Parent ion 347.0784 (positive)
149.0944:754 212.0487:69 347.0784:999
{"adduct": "[M+H]+", "formula": "C13H13F3N4O2S", "precursor_ion": "C13H14F3N4O2S+", "rdbe": "8", "groups": "sulfonamide; pyrimidine; trifluoromethyl", "smiles": "O=S(=O)(Nc1cnc(CC2CC2)nc1)c1c[nH]c(C(F)(F)F)c1", "instrument": "Orbitrap ID-X", "collision_energy": "NCE 20"}
